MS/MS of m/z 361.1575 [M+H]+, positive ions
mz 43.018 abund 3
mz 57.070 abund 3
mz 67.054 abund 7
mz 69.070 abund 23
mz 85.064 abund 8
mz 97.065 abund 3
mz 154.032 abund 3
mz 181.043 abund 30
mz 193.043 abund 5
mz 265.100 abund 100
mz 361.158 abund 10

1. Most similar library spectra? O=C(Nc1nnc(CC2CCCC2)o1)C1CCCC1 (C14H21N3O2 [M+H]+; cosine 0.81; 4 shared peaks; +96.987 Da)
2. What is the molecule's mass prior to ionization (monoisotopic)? 360.1508
3. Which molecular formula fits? C19H24N2O3S
4. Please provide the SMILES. COc1ccc2sc(N(CC3CCCO3)C(=O)C3CCCC3)nc2c1
5. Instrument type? Orbitrap ID-X
6. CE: NCE 20/30/60 merged
